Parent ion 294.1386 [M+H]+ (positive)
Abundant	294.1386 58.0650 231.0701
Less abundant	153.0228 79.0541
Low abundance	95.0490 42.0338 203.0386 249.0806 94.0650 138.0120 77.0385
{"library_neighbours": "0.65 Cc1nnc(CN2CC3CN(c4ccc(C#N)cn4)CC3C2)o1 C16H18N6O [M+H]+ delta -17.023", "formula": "C13H19N5OS", "fragments": "231.0701 C11H11N4S+, 203.0386 C9H7N4S+, 153.0228 C5H5N4S+, 95.0490 C6H7O+, 79.0541 C6H7+, 58.0650 C3H8N+, 42.0338 C2H4N+", "smiles": "CN(C)CC1(O)CCCN(c2ncnc3scnc23)C1", "instrument": "Orbitrap ID-X", "collision_energy": "merged NCE 20/30/60"}
